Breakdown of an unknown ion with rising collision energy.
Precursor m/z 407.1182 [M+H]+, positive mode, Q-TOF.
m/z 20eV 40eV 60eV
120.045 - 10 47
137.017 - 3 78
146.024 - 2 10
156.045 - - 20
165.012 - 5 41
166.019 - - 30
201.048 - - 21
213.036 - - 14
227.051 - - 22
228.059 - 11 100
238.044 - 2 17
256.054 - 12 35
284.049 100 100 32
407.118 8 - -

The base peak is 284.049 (C14H10N3O2S+) when the collision energy is low and 228.059 (C12H10N3S+) when it is high.
1. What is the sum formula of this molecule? C21H18N4O3S
2. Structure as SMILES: COc1ccc(NC(=O)c2ccc(NCc3cc(=O)n4ccsc4n3)cc2)cc1
